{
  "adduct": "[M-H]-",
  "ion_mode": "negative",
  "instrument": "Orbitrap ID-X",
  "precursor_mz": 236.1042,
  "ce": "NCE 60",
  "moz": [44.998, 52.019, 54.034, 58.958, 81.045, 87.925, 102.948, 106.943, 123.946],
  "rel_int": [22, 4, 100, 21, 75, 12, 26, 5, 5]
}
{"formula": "C11H15N3O3", "groups": "carboxylic acid, lactam, pyrazole", "smiles": "O=C(O)C1CCC(=O)N(C)C1c1ccnn1C"}
